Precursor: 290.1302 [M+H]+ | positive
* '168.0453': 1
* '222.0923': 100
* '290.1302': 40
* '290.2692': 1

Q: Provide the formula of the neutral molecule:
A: C15H16FN3O2
Q: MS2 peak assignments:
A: 222.0923 C12H13FNO2+
Q: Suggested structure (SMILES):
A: O=C(O)c1cc(F)cc(N2CCC(n3cccn3)CC2)c1
Q: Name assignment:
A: 3-(4-(1H-PYRAZOL-1-YL)PIPERIDIN-1-YL)-5-FLUOROBENZOIC ACID
Q: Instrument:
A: Orbitrap ID-X
Q: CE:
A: 20% (normalized)
